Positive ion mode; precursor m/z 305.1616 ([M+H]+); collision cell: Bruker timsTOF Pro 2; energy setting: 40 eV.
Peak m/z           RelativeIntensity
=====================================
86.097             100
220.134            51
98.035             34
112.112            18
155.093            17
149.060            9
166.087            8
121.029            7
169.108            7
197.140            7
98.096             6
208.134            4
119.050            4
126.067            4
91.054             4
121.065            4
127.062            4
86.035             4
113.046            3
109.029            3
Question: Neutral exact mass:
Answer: 304.1535
Question: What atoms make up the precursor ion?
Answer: C15H21N4O3+
Question: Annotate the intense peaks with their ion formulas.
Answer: 220.134 C13H18NO2+, 98.035 C3H4N3O+, 86.097 C5H12N+
Question: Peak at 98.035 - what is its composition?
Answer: C3H4N3O+
Question: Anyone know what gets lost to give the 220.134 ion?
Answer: C2H3N3O
Question: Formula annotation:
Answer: C15H20N4O3
Question: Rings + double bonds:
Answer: 8
Question: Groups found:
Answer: tertiary amine; benzene ring
Question: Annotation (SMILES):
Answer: c1(=O)nc(CN(CCC)CC2COc3ccccc3O2)[nH][nH]1
